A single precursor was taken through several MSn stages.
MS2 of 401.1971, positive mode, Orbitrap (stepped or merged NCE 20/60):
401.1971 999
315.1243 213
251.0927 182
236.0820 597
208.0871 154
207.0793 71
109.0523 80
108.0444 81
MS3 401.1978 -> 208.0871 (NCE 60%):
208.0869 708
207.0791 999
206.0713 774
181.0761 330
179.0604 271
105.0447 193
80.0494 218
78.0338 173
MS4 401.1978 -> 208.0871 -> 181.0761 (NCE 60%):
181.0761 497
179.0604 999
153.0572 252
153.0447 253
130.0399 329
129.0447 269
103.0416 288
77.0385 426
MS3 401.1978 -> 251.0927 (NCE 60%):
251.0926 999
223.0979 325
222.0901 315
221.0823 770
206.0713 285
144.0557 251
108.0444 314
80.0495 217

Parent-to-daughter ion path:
C24H25N4O2+ -(C11H15NO2)-> C13H10N3+ -(CHN)-> C12H9N2+
C24H25N4O2+ -(C10H14O)-> C14H11N4O+
Precursor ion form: [M+H]+
Which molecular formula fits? C24H24N4O2
Structure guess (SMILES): CCOc1ccc(Nc2nc3ccccc3nc2Nc2ccc(OCC)cc2)cc1
